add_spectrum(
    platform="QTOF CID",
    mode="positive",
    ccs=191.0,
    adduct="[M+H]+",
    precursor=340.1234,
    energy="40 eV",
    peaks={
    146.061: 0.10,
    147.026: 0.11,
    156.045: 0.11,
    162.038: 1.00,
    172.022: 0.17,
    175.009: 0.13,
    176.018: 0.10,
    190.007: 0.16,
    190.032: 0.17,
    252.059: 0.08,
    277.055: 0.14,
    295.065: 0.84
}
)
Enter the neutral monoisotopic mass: 339.1154. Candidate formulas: C17H17N5OS (+2.2 ppm), C13H25NO5S2 (-3.8 ppm), C10H20F3NO8 (+6.0 ppm); 63 CHNOPSFCl formulas within 10 ppm. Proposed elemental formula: C17H17N5OS. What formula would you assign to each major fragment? 295.065 C15H11N4OS+, 277.055 C15H9N4S+, 190.007 C8H4N3OS+, 175.009 C7H3N4S+, 146.061 C9H8NO+. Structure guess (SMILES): CN(C)Cc1cccc(NC(=O)c2csc(-c3cnccn3)n2)c1. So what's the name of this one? N-{3-[(dimethylamino)methyl]phenyl}-2-(pyrazin-2-yl)-1,3-thiazole-4-carboxamide.
